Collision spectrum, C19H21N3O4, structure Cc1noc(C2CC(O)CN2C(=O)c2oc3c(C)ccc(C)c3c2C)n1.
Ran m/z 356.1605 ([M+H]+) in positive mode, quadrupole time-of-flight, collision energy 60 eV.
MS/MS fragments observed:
#m/z  Abund
83.0244  2
91.0549  51
103.0552  4
105.0699  2
115.0549  28
116.0623  49
128.0626  10
129.0700  15
131.0858  100
144.0575  2
159.0810  8
187.0757  90
